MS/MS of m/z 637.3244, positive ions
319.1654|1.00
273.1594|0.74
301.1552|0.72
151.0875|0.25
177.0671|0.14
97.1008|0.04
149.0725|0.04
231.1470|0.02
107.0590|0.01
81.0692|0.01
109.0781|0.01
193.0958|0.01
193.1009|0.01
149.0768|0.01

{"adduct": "[2M+H]+", "formula": "C17H22N2O4", "fragments": "319.1654 C17H23N2O4+, 301.1552 C17H21N2O3+, 273.1594 C16H21N2O2+, 177.0671 C9H9N2O2+, 151.0875 C8H11N2O+", "groups": "carboxylic acid, amide, benzene ring", "smiles": "CC(=O)Nc1ccc(NC(=O)CC2(C(=O)O)CCCCC2)cc1", "name": "1-{[(4-acetamidophenyl)carbamoyl]methyl}cyclohexane-1-carboxylic acid", "instrument": "Bruker timsTOF Pro 2", "collision_energy": "stepped 20/40/60 eV", "ccs": "249.2"}
